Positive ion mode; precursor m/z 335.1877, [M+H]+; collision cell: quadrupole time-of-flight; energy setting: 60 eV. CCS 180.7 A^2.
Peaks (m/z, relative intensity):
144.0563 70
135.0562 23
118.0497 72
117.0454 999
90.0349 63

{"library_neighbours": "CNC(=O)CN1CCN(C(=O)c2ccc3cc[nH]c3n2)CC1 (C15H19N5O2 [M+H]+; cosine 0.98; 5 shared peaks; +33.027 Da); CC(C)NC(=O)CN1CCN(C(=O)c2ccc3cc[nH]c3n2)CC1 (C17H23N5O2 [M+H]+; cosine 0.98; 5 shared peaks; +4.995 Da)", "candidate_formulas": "C14H27ClF4N2 (+1.6 ppm), C10H23FN10S (-2.3 ppm), C20H22N4O (+3.2 ppm); 30 CHNOPSFCl formulas within 10 ppm", "formula": "C20H22N4O", "fragments": "144.0563 C8H6N3+; 117.0454 C7H5N2+; 90.0349 C6H4N+", "groups": "amide; aniline nitrogen; benzene ring; pyridine; piperazine", "smiles": "CCC1CN(c2ccccc2)CCN1C(=O)c1ccc2cc[nH]c2n1"}
